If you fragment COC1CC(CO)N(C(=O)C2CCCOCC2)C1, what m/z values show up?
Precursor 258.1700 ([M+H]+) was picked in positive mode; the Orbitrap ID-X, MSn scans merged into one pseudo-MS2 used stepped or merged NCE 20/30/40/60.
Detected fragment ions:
strong (>30%): 55.0541 [C4H7+] 81.0696 [C6H9+] 82.0649 [C5H8N+] 100.0755 [C5H10NO+] 114.0911 [C6H12NO+] 132.1016 [C6H14NO2+] 162.1025 258.1699 [C13H24NO4+]
medium (5-30%): 44.0494 [C2H6N+] 56.0494 [C3H6N+] 67.0415 [C4H5N+] 79.0540 [C6H7+] 80.0493 [C5H6N+] 83.0489 [C5H7O+] 91.0540 [C7H7+] 99.0801 [C6H11O+] 109.0645 [C7H9O+] 127.0750 [C7H11O2+]
